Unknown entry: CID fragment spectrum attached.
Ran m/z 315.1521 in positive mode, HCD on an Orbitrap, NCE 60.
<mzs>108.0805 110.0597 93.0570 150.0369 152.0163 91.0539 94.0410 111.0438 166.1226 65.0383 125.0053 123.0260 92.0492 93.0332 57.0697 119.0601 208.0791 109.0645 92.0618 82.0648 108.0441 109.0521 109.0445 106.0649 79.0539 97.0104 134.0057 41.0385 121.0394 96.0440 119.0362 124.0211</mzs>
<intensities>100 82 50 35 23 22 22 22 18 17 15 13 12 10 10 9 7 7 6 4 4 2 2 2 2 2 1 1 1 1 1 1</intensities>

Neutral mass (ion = [M+H]+): 315.1521 - 1.0073 = 314.1448 Da.
Considering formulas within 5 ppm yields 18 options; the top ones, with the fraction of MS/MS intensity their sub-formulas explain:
C8H20F2N8OS -0.2 ppm, 61%
C10H18N8O4 -0.9 ppm, 87%
C18H22N2OS -1.5 ppm, 95%
C15H20F2N2O3 +2.0 ppm, 81%
C11H19FN8S +3.4 ppm, 57%
No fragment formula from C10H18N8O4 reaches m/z 152.0163, yet C18H22N2OS explains it as C7H6NOS+.
Preferred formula C18H22N2OS -- -1.5 ppm, RDBE 9, strongest fragment support.
Annotated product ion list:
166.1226 C10H16NO+, loss of C8H7NS
152.0163 C7H6NOS+, loss of C11H17N
150.0369 C8H8NS+, loss of C10H15NO
110.0597 C6H8NO+, loss of C12H15NS
108.0805 C7H10N+, loss of C11H13NOS
94.0410 C6H6O+, loss of C12H17N2S
93.0570 C6H7N+, loss of C12H16NOS
91.0539 C7H7+, loss of C11H16N2OS
65.0383 C5H5+, loss of C13H18N2OS
Putative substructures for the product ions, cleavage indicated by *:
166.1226 *Nc1ccc(OCCCC)cc1
152.0163 *Oc1ccc(NC(*)=S)cc1
150.0369 *C(=S)Nc1ccc(C)cc1
110.0597 *Nc1ccc(O*)cc1
Formula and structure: C18H22N2OS; CCCCOc1ccc(NC(=S)Nc2ccc(C)cc2)cc1
